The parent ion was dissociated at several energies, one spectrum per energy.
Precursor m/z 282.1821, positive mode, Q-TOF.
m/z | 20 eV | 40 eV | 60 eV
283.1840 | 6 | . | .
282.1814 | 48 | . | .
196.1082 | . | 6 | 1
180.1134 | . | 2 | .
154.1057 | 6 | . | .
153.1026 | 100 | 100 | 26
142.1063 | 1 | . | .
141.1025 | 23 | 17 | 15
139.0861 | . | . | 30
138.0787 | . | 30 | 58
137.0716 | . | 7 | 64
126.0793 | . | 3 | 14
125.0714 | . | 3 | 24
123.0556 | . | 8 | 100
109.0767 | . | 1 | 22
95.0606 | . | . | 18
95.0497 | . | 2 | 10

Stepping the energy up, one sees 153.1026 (C8H13N2O+) lose its lead to 123.0556 (C6H7N2O+).
Adduct	[M+H]+
Formula	C14H23N3O3
Name	N-[(3-ethyl-5-methoxy-1-methyl-1H-pyrazol-4-yl)methyl]-1-hydroxycyclopentane-1-carboxamide
Smiles	O=C(NCc1c(CC)nn(C)c1OC)C1(O)CCCC1
